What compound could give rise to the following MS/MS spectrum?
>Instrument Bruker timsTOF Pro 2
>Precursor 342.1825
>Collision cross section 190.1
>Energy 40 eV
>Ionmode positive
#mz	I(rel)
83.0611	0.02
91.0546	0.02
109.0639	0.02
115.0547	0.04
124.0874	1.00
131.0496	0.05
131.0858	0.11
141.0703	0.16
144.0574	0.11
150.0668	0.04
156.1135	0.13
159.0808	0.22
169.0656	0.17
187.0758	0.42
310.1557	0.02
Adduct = [M+H]+
Formula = C19H23N3O3
Smiles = COCCc1cc(NC(=O)C2CC23CCOc2ccccc23)n(C)n1
